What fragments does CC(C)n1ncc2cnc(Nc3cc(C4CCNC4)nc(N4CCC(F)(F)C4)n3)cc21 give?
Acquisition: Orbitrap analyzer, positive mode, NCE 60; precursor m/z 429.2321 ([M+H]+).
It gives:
{358.159, 100} (C17H18F2N7+); {356.143, 97} (C17H16F2N7+); {94.065, 54}; {238.109, 47} (C13H12N5+); {370.159, 45} (C18H18F2N7+); {400.206, 43} (C20H24F2N7+); {226.109, 39} (C12H12N5+); {197.088, 38}; {398.191, 28} (C20H22F2N7+); {178.097, 22}
{202.109, 17} (C10H12N5+); {224.095, 17}; {336.137, 17} (C17H15FN7+); {222.084, 15} (C11H10F2N3+); {280.157, 15}; {330.153, 15}
